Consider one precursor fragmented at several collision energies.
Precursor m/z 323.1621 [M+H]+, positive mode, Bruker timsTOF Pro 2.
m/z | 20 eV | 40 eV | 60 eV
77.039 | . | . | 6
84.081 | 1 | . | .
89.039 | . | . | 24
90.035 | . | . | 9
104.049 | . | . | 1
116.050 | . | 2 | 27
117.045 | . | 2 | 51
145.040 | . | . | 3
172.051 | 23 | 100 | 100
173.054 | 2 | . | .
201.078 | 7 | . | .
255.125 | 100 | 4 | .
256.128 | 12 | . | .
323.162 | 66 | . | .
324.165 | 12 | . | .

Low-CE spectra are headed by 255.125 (C14H15N4O+); high-CE spectra are headed by 172.051 (C9H6N3O+).
1. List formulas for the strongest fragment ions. 255.125 C14H15N4O+, 172.051 C9H6N3O+, 117.045 C7H5N2+, 116.050 C8H6N+
2. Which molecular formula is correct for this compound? C17H18N6O
3. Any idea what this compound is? 1-(2-phenyl-2H-1,2,3-triazole-4-carbonyl)-3-(1H-pyrazol-1-yl)piperidine
4. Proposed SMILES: C1CCC(n2cccn2)CN1C(=O)c1cnn(-c2ccccc2)n1
